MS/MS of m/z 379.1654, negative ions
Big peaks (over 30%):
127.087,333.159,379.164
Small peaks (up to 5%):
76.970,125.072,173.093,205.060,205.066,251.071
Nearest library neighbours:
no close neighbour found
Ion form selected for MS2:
[M+HCOO]-
Monoisotopic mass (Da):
334.1675
Formula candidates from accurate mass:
C13H26N4O4S (-0.8 ppm), C14H27F4O2P (-3.8 ppm), C11H25F3N4O2S (+6.5 ppm); 37 CHNOPSFCl formulas within 10 ppm
Which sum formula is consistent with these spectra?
C13H26N4O4S
Which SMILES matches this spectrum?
CCN(CCCNC(=O)N1CCC(C(N)=O)CC1)S(C)(=O)=O
Instrument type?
Bruker timsTOF Pro 2
Energy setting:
20/40/60 eV combined
Collision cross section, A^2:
182.9
